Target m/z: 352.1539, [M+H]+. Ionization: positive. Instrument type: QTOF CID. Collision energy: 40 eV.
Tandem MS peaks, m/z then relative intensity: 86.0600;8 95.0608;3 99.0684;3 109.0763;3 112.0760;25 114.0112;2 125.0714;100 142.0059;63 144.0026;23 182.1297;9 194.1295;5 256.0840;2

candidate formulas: C16H22ClN5O2 (+1.2 ppm), C11H25ClF3N5S (-1.4 ppm), C15H22N5O3P (+1.7 ppm); 57 CHNOPSFCl formulas within 10 ppm
formula: C16H22ClN5O2
smiles: CN1CCOC(CNC(=O)c2cc(Cl)cn2C)C1c1ccnn1C
